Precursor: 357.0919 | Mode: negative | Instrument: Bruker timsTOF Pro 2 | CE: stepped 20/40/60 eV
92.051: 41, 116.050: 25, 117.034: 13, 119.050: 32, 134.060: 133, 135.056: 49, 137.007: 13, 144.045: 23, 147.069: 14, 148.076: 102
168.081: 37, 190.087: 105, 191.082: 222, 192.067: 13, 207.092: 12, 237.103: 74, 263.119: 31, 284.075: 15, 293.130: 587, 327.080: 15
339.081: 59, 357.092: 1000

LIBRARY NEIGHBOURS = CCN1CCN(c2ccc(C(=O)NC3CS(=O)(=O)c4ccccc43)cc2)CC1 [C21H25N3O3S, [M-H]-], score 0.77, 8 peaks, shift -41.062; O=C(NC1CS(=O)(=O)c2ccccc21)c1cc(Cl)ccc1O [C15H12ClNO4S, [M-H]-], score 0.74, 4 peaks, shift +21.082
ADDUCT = [M-H]-
CANDIDATE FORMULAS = C16H12F2N6O2 (+0.5 ppm), C18H18N2O4S (+1.3 ppm), C21H14F4O (+3.1 ppm), C10H22N4O6S2 (+3.1 ppm); 118 CHNOPSFCl formulas within 10 ppm
FORMULA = C18H18N2O4S
FRAGMENTS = 339.081 C18H15N2O3S-; 293.130 C18H17N2O2-; 237.103 C15H13N2O-; 191.082 C10H11N2O2-; 190.087 C11H12NO2-; 148.076 C9H10NO-; 135.056 C7H7N2O-; 134.060 C8H8NO-
SMILES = CCC(=O)Nc1cccc(C(=O)NC2CS(=O)(=O)c3ccccc32)c1
NAME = N-(1,1-dioxo-2,3-dihydro-1lambda6-benzothiophen-3-yl)-3-propanamidobenzamide
